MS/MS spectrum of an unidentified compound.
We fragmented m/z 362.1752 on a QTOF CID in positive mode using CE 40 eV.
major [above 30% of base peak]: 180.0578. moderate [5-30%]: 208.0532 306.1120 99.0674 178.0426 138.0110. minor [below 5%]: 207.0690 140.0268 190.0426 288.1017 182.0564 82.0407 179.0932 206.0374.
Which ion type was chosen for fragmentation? [M+H]+. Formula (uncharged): C18H24ClN5O. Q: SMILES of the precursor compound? CC(C)(C)n1ncnc1CNC(=O)C1CCN(c2ccccc2Cl)C1. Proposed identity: N-[(1-tert-butyl-1H-1,2,4-triazol-5-yl)methyl]-1-(2-chlorophenyl)pyrrolidine-3-carboxamide.
